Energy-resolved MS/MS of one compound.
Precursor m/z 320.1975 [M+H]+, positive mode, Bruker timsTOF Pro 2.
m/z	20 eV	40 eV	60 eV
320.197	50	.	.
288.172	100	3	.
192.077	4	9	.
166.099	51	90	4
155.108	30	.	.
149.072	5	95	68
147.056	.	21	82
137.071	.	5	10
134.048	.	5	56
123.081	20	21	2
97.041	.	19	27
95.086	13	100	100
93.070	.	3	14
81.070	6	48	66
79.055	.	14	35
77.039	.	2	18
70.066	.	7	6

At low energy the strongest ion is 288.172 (C16H22N3O2+), but at high energy 95.086 (C7H11+) outgrows it.
Fragments: 288.172 C16H22N3O2+; 166.099 C8H12N3O+; 155.108 C9H15O2+; 149.072 C8H9N2O+; 147.056 C8H7N2O+; 134.048 C7H6N2O+; 123.081 C8H11O+; 97.041 C4H5N2O+
Formula: C17H25N3O3
Smiles: C1CCC(c2ccc(O)nn2)N1C(=O)CC1CCCC(OC)C1
Name: 1-[2-(6-hydroxypyridazin-3-yl)pyrrolidin-1-yl]-2-(3-methoxycyclohexyl)ethan-1-one
